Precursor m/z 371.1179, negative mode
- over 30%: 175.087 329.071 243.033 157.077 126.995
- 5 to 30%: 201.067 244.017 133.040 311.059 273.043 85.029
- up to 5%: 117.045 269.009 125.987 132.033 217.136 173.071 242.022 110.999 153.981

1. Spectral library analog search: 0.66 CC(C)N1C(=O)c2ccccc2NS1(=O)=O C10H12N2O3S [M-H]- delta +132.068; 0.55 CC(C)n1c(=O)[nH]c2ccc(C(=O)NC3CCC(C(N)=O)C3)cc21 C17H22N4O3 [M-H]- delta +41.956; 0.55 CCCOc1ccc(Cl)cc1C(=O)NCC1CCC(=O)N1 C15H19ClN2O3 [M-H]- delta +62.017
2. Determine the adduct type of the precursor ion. [M-H]-
3. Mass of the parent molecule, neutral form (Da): 372.1241
4. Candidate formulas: C17H22ClFN2O4 (-0.1 ppm), C20H21ClN2O3 (+3.0 ppm), C17H22ClF5O (-7.4 ppm); 111 CHNOPSFCl formulas within 10 ppm
5. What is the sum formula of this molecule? C20H21ClN2O3
6. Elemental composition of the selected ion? C20H20ClN2O3-
7. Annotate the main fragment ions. 329.071 C17H14ClN2O3-; 243.033 C13H8ClN2O-; 175.087 C10H11N2O-; 157.077 C10H9N2-; 126.995 C6H4ClO-
8. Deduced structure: CC(C)Oc1ccc(Cl)cc1C(=O)N1CC(C)C(=O)Nc2ccccc21
9. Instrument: Bruker timsTOF Pro 2
10. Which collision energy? 40 eV
11. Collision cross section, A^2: 182.6
